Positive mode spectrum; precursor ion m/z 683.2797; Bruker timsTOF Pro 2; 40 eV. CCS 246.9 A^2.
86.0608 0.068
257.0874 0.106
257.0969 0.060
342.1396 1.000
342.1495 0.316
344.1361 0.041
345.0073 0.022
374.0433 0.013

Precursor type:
[2M+H]+
Anyone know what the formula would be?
C16H18F3N3O2
Suggested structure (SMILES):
O=C(c1cnccc1C(F)(F)F)N1CCC(N2CCCC2=O)CC1
Which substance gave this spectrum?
1-{1-[4-(trifluoromethyl)pyridine-3-carbonyl]piperidin-4-yl}pyrrolidin-2-one
